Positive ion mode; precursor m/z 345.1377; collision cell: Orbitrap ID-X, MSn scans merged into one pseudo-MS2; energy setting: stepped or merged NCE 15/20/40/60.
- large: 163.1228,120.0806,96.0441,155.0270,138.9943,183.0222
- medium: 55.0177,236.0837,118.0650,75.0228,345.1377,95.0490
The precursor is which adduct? [M+H]+
Molecular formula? C17H20N4O2S
Please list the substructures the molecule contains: amide, aniline nitrogen, thioether, benzene ring, piperazine, pyrimidine
Top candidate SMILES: Cc1cc(=O)nc(SCC(=O)N2CCN(c3ccccc3)CC2)[nH]1
